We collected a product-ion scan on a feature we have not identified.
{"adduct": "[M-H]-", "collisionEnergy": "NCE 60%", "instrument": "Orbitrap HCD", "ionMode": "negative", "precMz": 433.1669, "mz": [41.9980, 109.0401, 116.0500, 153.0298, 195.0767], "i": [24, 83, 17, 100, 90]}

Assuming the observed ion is [M-H]-, M is 433.1669 + 1.0073 = 434.1742 Da.
Taking C24H23FN4O3 from the 96 candidates at 5 ppm (-2.9 ppm error, RDBE 15).
Here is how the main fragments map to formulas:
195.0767 C9H11N2O3-, loss of C15H11FN2
153.0298 C6H5N2O3-, loss of C18H17FN2
109.0401 C5H5N2O-, loss of C19H17FN2O2
41.9980 CNO-, loss of C23H22FN3O2; cyanate
Rough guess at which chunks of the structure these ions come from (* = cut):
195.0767 *C1NC(=O)NC(C)=C1C(=O)OC(C)C
153.0298 *OC(=O)C1=C(C)NC(=O)NC1*
109.0401 *C1=C(C)NC(=O)NC1*
Structure: CC1=C(C(=O)OC(C)C)C(c2cn(-c3ccccc3)nc2-c2ccc(F)cc2)NC(=O)N1 (C24H23FN4O3).
